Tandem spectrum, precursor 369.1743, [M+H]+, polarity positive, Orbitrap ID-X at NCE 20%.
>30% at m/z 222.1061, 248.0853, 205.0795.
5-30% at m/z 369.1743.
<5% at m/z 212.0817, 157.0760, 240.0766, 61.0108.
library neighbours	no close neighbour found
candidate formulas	C20H24N4OS (-0.2 ppm), C19H26ClFN2O2 (+0.9 ppm), C17H25FN4O2S (-3.3 ppm), C19H28O5S (+3.5 ppm), C11H24N6O8 (+4.0 ppm); 36 CHNOPSFCl formulas within 5 ppm
formula	C20H24N4OS
fragments	248.0853 C12H14N3OS+; 222.1061 C11H16N3S+; 205.0795 C11H13N2S+
groups	urea; thioether; benzene ring; imidazole
smiles	c1ccc2nc(C(CCSC)NC(=O)NCCc3ccccc3)[nH]c2c1
